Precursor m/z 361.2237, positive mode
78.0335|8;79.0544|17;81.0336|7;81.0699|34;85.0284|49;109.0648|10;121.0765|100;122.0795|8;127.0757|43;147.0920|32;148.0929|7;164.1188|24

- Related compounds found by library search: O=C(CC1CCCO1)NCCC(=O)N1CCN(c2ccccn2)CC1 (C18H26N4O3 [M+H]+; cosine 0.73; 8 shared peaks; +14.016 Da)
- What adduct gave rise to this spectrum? [M+H]+
- MolecularFormula: C19H28N4O3
- Which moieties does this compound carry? amide, pyridine, piperazine
- SMILES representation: O=C(CCC1CCCO1)NCCC(=O)N1CCN(c2ccccn2)CC1
- Any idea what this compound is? N-{3-oxo-3-[4-(pyridin-2-yl)piperazin-1-yl]propyl}-3-(oxolan-2-yl)propanamide
- Instrument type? Bruker timsTOF Pro 2
- Energy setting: 60 eV
- CCS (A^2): 177.8
